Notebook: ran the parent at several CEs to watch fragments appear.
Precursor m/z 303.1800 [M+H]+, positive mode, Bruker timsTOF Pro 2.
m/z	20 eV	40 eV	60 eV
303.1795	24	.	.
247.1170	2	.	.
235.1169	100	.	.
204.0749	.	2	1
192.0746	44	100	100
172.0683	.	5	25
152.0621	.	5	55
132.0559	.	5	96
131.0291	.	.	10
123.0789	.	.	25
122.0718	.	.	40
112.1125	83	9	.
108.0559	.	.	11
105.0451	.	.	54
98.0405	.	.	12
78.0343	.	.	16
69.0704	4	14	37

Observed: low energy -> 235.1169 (C9H14F3N4+) base peak; high energy -> 192.0746 (C7H9F3N3+) base peak.
fragments: 235.1169 C9H14F3N4+, 192.0746 C7H9F3N3+, 172.0683 C7H8F2N3+, 152.0621 C7H7FN3+, 132.0559 C7H6N3+, 123.0789 C6H9N3+, 122.0718 C6H8N3+, 112.1125 C7H14N+
formula: C14H21F3N4
smiles: CC(C)=CCN(C)Cc1nnc2n1CCCC2C(F)(F)F
